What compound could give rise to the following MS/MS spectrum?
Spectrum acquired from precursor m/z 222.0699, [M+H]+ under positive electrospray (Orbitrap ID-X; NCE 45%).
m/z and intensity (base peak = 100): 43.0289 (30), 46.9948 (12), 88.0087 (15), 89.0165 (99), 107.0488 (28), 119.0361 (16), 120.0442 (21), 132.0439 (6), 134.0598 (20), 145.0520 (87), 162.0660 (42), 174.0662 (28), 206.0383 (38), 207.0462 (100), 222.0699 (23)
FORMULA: C10H11N3OS
SMILES: COc1ccccc1-c1nc(SC)n[nH]1
